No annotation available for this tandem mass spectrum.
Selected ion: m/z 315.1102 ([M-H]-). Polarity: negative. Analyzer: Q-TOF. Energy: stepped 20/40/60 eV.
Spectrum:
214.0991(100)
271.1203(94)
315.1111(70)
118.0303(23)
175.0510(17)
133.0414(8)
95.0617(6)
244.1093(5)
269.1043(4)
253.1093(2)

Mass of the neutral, [M-H]- basis: 315.1102 + 1.0073 = 316.1175 Da
Candidate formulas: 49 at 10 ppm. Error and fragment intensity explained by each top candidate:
C15H16N4O4 +1.0 ppm, 100%
C13H21N2O5P -4.2 ppm, 100%
C9H17N8O3P +4.3 ppm, 100%
Result: C15H16N4O4 (+1.0 ppm, RDBE 10). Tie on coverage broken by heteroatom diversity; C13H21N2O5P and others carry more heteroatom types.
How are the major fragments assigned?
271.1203 C14H15N4O2-, loss of carbon dioxide (CO2)
269.1043 C14H13N4O2-, loss of formic acid (or H2O + CO) (CH2O2)
244.1093 C13H14N3O2-, loss of C2HNO2
214.0991 C12H12N3O-, loss of C3H3NO3
175.0510 C9H7N2O2-, loss of C6H8N2O2
133.0414 C7H5N2O-, loss of C8H10N2O3
118.0303 C7H4NO-, loss of C8H11N3O3
95.0617 C5H7N2-, loss of C10H8N2O4
Annotation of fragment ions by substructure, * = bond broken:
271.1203 *CNC(=O)c1ccc(NC(=O)c2cc(C)nn2C)cc1
269.1043 *CNC(=O)c1ccc(NC(=O)c2cc(C)nn2C)cc1
244.1093 *C(=O)c1ccc(NC(=O)c2cc(C)nn2C)cc1
214.0991 *c1ccc(NC(=O)c2cc(C)nn2C)cc1
Best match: 2-{[4-(1,3-dimethyl-1H-pyrazole-5-amido)phenyl]formamido}acetic acid (C15H16N4O4), SMILES Cc1cc(C(=O)Nc2ccc(C(=O)NCC(=O)O)cc2)n(C)n1
